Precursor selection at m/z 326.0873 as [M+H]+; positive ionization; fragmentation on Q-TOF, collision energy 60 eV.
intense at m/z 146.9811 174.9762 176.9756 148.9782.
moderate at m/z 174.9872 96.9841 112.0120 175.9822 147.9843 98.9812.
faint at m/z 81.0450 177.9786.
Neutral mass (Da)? 325.0793. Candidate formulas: C10H12ClN9O2 (-0.7 ppm), C16H12FN5S (+0.9 ppm), C15H14ClF2N3O (+2.1 ppm), C10H20ClF3NO3P (-6.5 ppm); 67 CHNOPSFCl formulas within 10 ppm. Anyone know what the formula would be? C15H14ClF2N3O. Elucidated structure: O=C(c1cc(F)c(F)cc1Cl)N1CCCC(c2ccn[nH]2)C1. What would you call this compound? 1-(2-chloro-4,5-difluorobenzoyl)-3-(1H-pyrazol-5-yl)piperidine.
